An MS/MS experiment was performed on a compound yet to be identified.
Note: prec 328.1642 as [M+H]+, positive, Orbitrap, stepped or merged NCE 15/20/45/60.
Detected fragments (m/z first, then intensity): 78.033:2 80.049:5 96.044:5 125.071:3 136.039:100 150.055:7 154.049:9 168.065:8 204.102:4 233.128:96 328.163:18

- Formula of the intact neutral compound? C18H21N3O3
- Structure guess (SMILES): COc1ncccc1C(=O)N1CCCC(COc2ccncc2)C1
